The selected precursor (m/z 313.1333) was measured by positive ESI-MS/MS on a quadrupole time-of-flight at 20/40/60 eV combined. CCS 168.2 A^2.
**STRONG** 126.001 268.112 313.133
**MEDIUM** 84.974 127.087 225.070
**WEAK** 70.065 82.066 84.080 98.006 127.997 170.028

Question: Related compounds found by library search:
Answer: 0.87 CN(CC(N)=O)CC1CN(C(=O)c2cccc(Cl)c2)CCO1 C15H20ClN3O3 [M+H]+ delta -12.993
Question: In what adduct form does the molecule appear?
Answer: [M+H]+
Question: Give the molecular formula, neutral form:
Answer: C13H20N4O3S
Question: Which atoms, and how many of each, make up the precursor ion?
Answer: C13H21N4O3S+
Question: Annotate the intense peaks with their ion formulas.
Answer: 268.112 C12H18N3O2S+, 225.070 C10H13N2O2S+, 170.028 C7H8NO2S+, 127.087 C6H11N2O+, 126.001 C5H4NOS+, 84.080 C5H10N+, 70.065 C4H8N+
Question: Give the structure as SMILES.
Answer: C1(CN(C)CC(N)=O)CN(C(=O)c2csnc2C)CCO1
Question: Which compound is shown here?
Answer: 2-[methyl({[4-(3-methyl-1,2-thiazole-4-carbonyl)morpholin-2-yl]methyl})amino]acetamide
